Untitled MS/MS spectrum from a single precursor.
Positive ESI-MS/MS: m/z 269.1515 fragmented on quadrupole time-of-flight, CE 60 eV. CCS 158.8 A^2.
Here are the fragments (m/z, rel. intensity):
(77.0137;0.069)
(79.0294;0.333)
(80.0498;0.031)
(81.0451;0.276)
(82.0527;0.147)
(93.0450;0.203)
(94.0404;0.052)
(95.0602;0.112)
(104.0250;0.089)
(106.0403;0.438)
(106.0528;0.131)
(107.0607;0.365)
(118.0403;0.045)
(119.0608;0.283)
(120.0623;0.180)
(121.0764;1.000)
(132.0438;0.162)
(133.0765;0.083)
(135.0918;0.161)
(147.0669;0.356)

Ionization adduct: [M+H]+
Mass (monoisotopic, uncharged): 268.1436
Determine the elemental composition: C14H16N6
List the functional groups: aniline nitrogen; nitrile; imidazole
Structure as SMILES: CN(CC1CCc2nccn2C1)c1nccnc1C#N
